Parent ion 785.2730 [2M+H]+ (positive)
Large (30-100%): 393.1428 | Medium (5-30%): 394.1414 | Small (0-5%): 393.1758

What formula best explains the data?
C20H19F3N2O3
Instrument:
Bruker timsTOF Pro 2
Energy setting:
20 eV
CCS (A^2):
259.2
